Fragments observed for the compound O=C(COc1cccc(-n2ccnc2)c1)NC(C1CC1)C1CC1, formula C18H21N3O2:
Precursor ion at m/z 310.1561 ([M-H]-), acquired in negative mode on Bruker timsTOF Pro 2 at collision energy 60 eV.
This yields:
67.032 3
91.020 3
91.030 5
104.052 5
108.045 7
118.029 19
131.036 3
131.062 18
132.045 9
158.048 2
159.056 100
182.072 3
Collision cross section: 177.2
